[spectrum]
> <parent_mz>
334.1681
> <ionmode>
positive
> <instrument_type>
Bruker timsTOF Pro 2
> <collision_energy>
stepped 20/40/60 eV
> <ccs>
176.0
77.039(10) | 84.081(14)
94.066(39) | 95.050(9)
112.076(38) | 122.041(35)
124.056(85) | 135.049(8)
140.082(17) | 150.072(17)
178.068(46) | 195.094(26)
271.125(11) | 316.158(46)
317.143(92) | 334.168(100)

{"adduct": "[M+H]+", "precursor_ion": "C16H21FN5O2+", "neutral_losses": "H3N (ammonia) to 317.143; H2O (water) to 316.158", "formula": "C16H20FN5O2", "rdbe": "9", "smiles": "C1CC(n2cc(CCC(O)CN)nn2)C(=O)N1c1ccccc1F"}
